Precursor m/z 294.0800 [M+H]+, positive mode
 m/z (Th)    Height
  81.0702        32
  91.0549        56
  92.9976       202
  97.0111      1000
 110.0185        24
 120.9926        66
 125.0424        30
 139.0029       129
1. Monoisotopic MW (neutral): 293.0722
2. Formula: C14H15NO4S
3. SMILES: CC(Cc1ccsc1)N(C)C(=O)c1cc(C(=O)O)co1
4. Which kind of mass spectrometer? Bruker timsTOF Pro 2
5. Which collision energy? 60 eV
